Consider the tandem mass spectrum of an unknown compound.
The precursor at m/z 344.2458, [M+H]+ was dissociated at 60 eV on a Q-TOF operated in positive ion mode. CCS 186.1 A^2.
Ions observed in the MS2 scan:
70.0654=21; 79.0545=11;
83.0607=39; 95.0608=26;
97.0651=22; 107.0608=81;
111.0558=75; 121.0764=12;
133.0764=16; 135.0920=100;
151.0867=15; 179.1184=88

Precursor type [M+H]+; M(neutral) = 344.2458 - 1.0073 = 343.2385 Da.
10 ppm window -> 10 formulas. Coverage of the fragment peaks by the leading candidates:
C16H30FN5O2 +0.5 ppm, 97%
C17H34N3O2P -1.0 ppm, 97%
C19H29N5O +3.8 ppm, 100%
C16H33N5OS -6.0 ppm, 97%
Highest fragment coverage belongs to C19H29N5O, which deviates by +3.8 ppm and has RDBE 8.
Interpretation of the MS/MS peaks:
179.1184 C10H15N2O+, loss of C9H15N3
135.0920 C8H11N2+, loss of C11H19N3O
111.0558 C5H7N2O+, loss of C14H23N3
107.0608 C6H7N2+, loss of C13H23N3O
83.0607 C4H7N2+, loss of C15H23N3O
The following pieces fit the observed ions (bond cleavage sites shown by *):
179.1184 *CC1CCCOC1c1nccn1C
111.0558 *OC(*)c1nccn1C
Formula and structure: C19H29N5O; Cn1cc(C2CCN(CC3CCCOC3c3nccn3C)CC2)cn1
